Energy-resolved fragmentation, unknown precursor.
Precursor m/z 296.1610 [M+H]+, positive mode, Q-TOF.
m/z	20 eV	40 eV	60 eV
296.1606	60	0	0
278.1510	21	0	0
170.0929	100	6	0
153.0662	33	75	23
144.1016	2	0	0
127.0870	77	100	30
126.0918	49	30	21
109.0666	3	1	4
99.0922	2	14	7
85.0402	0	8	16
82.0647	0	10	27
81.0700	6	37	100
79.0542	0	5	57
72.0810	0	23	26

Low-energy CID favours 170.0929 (C7H12N3O2+), whereas high-energy CID favours 81.0700 (C6H9+).
Fragments: 278.1510 C14H20N3O3+, 170.0929 C7H12N3O2+, 153.0662 C7H9N2O2+, 127.0870 C6H11N2O+, 126.0918 C7H12NO+, 99.0922 C5H11N2+, 85.0402 C3H5N2O+, 82.0647 C5H8N+
Formula: C14H21N3O4
Smiles: CC(C)c1cc(NC(=O)NC2CCC(C(=O)O)CC2)no1
